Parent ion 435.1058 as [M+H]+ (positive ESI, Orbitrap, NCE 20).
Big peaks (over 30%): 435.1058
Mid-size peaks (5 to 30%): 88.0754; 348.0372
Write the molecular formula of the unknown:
C17H23FN2O6S2
Looking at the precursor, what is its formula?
C17H24FN2O6S2+
Structural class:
Benzene and substituted derivatives / Benzoic acids and derivatives
What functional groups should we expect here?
amide, sulfone, tertiary amine, benzene ring, morpholine, aryl fluoride
Inferred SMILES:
O=C(NCCN1CCOCC1)c1cc(S(=O)(=O)C2CCS(=O)(=O)C2)ccc1F
